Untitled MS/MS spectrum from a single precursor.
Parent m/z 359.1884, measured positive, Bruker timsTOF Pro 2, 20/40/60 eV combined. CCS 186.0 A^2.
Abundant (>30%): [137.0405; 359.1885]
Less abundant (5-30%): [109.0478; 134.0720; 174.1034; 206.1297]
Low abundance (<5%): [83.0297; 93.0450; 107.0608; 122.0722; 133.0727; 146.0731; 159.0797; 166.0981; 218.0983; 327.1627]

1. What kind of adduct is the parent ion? [M+H]+
2. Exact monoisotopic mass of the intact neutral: 358.1805
3. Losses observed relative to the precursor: CH4O (methanol) to 327.1627
4. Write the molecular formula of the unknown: C19H23FN4O2
5. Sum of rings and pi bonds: 10
6. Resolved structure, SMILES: COC1CC(CNC(=O)c2cc(C)ccc2F)N(c2cc(C)ncn2)C1
